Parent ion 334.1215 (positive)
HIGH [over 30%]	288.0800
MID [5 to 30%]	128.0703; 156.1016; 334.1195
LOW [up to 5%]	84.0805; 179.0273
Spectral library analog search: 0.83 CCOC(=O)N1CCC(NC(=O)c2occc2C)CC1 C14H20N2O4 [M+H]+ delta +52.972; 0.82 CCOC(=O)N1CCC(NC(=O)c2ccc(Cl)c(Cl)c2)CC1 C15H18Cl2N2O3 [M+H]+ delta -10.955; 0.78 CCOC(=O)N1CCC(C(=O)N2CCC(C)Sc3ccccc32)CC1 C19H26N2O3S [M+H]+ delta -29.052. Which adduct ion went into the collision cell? [M+H]+. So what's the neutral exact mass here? 333.1147. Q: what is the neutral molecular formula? C16H19N3O3S. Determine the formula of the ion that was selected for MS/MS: C16H20N3O3S+. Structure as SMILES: c1cccc2c(=O)n(C3CCN(C(=O)OCC)CC3)c(=S)[nH]c12. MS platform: Orbitrap ID-X. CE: 15% (normalized).
